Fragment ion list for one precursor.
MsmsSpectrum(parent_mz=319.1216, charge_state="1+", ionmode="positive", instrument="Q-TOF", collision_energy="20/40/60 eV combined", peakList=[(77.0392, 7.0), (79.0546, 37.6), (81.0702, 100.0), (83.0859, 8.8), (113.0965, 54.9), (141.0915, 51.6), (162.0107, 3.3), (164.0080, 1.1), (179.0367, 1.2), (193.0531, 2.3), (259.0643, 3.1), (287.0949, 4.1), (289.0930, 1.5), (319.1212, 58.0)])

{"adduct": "[M+H]+", "neutral_mass": "318.1135", "diagnostic_ions": "77.0392 = phenyl", "formula": "C17H19ClN2O2", "rdbe": "9", "smiles": "COCCC1(C(=O)Nc2ccc3cccc(Cl)c3n2)CCC1"}
